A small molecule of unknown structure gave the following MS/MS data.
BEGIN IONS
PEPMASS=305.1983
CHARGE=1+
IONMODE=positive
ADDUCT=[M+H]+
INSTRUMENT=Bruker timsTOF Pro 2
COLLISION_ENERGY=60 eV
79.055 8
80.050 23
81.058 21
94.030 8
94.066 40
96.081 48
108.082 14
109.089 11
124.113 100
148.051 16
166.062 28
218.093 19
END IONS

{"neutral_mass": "304.1899", "precursor_ion": "C16H25N4O2+", "fragments": "166.062 C7H8N3O2+; 124.113 C8H14N+; 96.081 C6H10N+; 94.066 C6H8N+; 80.050 C5H6N+", "formula": "C16H24N4O2", "rdbe": "7", "groups": "ester; tertiary amine; pyrrolidine; pyrimidine", "name": "ethyl 4-methyl-2-{1-methyl-1,7-diazaspiro[4.4]nonan-7-yl}pyrimidine-5-carboxylate", "smiles": "CCOC(=O)c1cnc(N2CCC3(CCCN3C)C2)nc1C"}
